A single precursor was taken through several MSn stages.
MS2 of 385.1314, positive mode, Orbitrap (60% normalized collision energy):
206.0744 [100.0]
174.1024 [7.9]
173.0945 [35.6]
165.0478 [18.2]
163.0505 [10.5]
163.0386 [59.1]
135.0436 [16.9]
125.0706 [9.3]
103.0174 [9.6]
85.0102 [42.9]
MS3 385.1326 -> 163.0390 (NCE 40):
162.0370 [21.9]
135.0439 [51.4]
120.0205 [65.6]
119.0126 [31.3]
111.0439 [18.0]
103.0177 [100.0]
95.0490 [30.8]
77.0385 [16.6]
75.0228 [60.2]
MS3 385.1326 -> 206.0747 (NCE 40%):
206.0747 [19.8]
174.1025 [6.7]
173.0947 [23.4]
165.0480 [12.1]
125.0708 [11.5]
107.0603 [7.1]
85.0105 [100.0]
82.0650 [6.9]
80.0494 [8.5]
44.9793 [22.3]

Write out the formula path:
C19H21N4O3S+ -(C10H14N4S)-> C9H7O3+
C19H21N4O3S+ -(C9H9NO3)-> C10H12N3S+
{"adduct": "[M+H]+", "formula": "C19H20N4O3S", "smiles": "COC(=O)c1ccc(C(=O)NCCc2csc(-n3nc(C)cc3C)n2)cc1"}
